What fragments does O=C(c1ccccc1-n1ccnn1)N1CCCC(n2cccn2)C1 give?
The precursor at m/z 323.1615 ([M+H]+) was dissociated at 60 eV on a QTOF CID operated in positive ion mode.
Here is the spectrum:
76.0316 | 0.02 = C6H4+
77.0391 | 0.03 = C6H5+
89.0394 | 0.39 = C7H5+
91.0550 | 0.03
104.0264 | 0.08
116.0502 | 1.00 = C8H6N+
130.0658 | 0.03 = C9H8N+
143.0614 | 0.04
144.0460 | 0.13 = C9H6NO+
146.0609 | 0.04 = C9H8NO+
185.0723 | 0.02
